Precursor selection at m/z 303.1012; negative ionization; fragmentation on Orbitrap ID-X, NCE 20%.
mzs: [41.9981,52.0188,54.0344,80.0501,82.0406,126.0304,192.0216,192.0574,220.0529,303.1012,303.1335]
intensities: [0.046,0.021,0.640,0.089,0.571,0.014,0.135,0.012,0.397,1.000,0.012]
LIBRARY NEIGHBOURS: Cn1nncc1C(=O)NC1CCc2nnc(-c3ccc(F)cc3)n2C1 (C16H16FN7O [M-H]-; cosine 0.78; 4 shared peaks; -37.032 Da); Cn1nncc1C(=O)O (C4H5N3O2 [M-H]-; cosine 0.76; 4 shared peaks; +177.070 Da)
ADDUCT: [M-H]-
CANDIDATE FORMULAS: C11H22ClFO6 (-1.4 ppm), C15H17ClN4O (-2.0 ppm), C8H13F5N6O (+4.5 ppm); 28 CHNOPSFCl formulas within 5 ppm
FORMULA: C15H17ClN4O
PRECURSOR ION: C15H16ClN4O-
DIAGNOSTIC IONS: 41.9981 = cyanate
SMILES: Cn1nncc1C(=O)NC(c1ccc(Cl)cc1)C1CCC1
